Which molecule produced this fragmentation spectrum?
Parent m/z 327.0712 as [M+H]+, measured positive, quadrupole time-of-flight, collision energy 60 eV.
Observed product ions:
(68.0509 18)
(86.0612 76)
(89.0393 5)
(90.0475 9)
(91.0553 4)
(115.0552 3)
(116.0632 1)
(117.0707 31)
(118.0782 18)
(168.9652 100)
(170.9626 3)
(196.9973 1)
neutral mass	326.0630
precursor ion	C14H20BrN2O2+
diagnostic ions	91.0553 = benzyl/tropylium
formula	C14H19BrN2O2
smiles	CC(Cc1ccc(Br)cc1)NC(=O)C1CC(O)CN1
